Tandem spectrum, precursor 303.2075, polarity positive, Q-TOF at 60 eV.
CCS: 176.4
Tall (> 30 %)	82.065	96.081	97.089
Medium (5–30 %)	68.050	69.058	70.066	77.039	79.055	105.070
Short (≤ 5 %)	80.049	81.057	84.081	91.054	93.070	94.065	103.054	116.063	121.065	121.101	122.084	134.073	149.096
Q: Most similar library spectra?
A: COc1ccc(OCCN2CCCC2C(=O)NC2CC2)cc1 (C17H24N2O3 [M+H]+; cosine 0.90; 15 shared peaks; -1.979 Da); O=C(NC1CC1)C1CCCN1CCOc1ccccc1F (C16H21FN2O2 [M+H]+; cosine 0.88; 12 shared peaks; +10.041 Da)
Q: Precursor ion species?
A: [M+H]+
Q: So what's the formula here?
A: C18H26N2O2
Q: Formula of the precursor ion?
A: C18H27N2O2+
Q: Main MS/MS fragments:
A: 97.089 C6H11N+; 96.081 C6H10N+; 82.065 C5H8N+; 69.058 C4H7N+; 68.050 C4H6N+
Q: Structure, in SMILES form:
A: Cc1cccc(C)c1OCCN1CCCC1C(=O)NC1CC1
